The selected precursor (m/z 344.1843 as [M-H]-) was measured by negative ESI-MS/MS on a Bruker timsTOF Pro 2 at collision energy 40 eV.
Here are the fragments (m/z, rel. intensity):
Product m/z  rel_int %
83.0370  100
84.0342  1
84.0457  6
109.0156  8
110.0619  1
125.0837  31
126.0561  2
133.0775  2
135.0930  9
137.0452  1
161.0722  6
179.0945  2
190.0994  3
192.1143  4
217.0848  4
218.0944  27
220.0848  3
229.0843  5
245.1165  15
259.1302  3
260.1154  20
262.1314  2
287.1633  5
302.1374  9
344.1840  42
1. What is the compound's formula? C16H23N7O2
2. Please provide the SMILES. O=C(Nc1ncnn1C(C)C)C1CCC(=O)N(C)C1c1nccn1C
